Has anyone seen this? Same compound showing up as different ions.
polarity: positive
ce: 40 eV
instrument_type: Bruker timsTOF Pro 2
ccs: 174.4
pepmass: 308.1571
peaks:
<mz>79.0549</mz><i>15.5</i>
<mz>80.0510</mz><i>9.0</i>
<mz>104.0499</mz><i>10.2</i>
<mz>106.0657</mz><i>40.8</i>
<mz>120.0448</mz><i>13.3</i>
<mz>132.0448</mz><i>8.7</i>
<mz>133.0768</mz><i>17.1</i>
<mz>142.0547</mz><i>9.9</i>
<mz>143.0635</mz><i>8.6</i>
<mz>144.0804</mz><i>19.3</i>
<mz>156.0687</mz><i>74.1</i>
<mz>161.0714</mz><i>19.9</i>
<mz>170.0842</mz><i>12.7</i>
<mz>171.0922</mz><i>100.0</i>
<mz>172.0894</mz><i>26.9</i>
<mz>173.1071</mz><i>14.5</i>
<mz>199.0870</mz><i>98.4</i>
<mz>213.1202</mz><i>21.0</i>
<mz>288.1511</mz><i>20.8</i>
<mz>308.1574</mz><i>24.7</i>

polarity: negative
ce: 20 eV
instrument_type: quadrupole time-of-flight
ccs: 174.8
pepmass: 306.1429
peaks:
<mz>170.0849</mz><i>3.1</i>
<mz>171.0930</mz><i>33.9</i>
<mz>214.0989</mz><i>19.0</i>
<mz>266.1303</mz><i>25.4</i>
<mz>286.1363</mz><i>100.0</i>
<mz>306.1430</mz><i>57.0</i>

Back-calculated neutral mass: 307.1498 from 308.1571 as [M+H]+; 307.1502 from 306.1429 as [M-H]-.
{"formula": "C16H19F2N3O", "fragments": "from the [M+H]+ precursor, 288.1511 C16H19FN3O+; 199.0870 C12H11N2O+; 171.0922 C11H11N2+; 161.0714 C9H9N2O+; 156.0687 C10H8N2+", "smiles": "C1(c2ncc3ccc(C(=O)NCCC(C)(F)F)c(C)n23)CC1"}
